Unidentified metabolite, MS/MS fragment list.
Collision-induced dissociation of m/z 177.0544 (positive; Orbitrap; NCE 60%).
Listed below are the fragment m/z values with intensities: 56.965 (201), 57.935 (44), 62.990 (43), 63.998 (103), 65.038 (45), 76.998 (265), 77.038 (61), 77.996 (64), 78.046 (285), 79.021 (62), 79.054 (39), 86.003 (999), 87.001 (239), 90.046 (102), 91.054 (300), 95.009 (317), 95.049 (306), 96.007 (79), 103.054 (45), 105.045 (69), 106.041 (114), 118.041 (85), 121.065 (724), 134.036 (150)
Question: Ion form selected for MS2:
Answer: [M+H]+
Question: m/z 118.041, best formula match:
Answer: C8H6O+
Question: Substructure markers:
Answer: 77.038 = phenyl
Question: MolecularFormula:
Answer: C10H8O3
Question: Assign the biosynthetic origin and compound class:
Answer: Shikimates and Phenylpropanoids / Coumarins
Question: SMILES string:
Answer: COc1ccc2ccc(=O)oc2c1
Question: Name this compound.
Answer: 7-Methoxycoumarin
